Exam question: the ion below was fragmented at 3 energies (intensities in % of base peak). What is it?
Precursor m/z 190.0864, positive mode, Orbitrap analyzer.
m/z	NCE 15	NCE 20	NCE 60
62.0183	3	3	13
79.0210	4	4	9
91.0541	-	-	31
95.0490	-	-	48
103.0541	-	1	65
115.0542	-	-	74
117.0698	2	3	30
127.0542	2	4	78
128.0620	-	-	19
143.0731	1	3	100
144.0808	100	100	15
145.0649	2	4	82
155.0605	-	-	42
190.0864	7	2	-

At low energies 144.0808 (C10H10N+) dominates the spectrum; 143.0731 (C10H9N+) does so at high energies.
- Adduct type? [M+H]+
- Molecular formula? C11H11NO2
- Give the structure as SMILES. c1cc(C#C)ccc1CC(N)C(=O)O
